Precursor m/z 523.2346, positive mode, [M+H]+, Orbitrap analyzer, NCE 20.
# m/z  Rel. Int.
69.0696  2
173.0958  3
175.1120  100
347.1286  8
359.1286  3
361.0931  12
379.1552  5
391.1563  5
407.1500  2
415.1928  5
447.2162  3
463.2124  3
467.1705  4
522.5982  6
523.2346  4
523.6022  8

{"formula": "C30H34O8", "smiles": "COC(=O)C1(Cc2ccc(O)c(CC=C(C)C)c2)OC(=O)C(OC)=C1c1cc(O)c(O)c(CC=C(C)C)c1"}
